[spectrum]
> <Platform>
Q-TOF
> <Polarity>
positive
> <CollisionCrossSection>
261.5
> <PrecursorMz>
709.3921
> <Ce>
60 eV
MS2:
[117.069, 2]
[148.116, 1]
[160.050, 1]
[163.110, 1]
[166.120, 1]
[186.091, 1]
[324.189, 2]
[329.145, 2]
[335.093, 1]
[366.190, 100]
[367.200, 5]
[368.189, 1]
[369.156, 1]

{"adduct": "[2M+Na]+", "formula": "C18H25N5O2", "rdbe": "9", "groups": "amide", "smiles": "Cc1cc(C(=O)NCC2CCC(c3nc(C4CC4)n[nH]3)O2)c(C)n1C"}
